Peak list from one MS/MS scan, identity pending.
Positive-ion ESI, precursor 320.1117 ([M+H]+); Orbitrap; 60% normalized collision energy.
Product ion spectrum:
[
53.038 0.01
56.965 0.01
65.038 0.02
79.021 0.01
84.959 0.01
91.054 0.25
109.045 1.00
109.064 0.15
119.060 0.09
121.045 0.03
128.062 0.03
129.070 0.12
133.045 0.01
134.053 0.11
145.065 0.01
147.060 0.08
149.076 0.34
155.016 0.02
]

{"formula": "C17H18FNO2S", "smiles": "Cc1ccc(S(=O)(=O)N2CCCC2c2ccc(F)cc2)cc1", "name": "Ro 67-7476"}
